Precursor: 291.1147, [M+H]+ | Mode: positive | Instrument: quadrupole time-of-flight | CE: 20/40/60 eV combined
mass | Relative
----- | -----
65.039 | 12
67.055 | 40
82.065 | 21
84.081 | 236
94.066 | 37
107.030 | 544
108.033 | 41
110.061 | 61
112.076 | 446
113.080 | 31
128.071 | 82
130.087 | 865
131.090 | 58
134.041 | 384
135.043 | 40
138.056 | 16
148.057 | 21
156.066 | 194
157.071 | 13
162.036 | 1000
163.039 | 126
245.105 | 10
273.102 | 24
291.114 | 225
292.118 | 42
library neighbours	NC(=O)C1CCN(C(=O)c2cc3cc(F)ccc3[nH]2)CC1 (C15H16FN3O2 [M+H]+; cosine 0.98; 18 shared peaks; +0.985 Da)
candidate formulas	C10H18F4N2OS (-0.6 ppm), C15H15FN2O3 (+2.6 ppm), C12H19ClF4O (+4.7 ppm), C15H18N2O2S (-5.1 ppm), C9H17F3N2O5 (-5.3 ppm); 40 CHNOPSFCl formulas within 10 ppm
formula	C15H15FN2O3
precursor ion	C15H16FN2O3+
groups	carboxylic acid, amide, benzene ring, indole, piperidine, aryl fluoride
smiles	N1(C(=O)c2cc3c(F)cccc3[nH]2)CCC(C(=O)O)CC1
